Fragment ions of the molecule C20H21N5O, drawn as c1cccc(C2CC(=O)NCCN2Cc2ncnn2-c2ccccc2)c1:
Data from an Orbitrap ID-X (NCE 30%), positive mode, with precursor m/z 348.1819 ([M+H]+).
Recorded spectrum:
174.0914 (100, C11H12NO+), 203.1179 (26, C12H15N2O+), 131.0491 (25, C9H7O+), 146.0712 (20, C8H8N3+), 161.1073 (10, C10H13N2+), 330.1712 (10, C20H20N5+), 244.1193 (8, C12H14N5O+), 201.1134 (7, C11H13N4+), 158.0712 (4, C9H8N3+), 99.0552 (4, C4H7N2O+), 243.1241 (3, C13H15N4O+), 185.1072 (3, C12H13N2+)
